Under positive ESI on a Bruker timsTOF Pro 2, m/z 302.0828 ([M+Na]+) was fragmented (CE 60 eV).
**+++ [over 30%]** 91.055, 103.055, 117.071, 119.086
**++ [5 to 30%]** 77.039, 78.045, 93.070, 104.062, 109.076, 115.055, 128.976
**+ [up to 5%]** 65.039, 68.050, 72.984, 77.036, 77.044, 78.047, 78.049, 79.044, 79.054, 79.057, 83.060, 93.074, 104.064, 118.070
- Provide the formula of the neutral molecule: C14H17NO3S
- In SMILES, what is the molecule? Cc1ccc(C)c(CS(=O)(=O)Cc2cc(C)on2)c1
